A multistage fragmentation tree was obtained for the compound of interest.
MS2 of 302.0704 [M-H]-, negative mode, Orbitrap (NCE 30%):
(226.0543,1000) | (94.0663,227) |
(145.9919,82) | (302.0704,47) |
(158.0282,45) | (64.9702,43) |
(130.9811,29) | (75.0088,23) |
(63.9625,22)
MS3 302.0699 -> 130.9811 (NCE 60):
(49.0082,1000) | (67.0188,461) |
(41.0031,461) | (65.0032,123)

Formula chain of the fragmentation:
C12H16NO6S- -(C8H13NO3)-> C4H3O3S-
Top-ranked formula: C12H17NO6S. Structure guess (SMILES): COCC1(C(=O)O)CCN(S(=O)(=O)c2ccoc2)CC1.
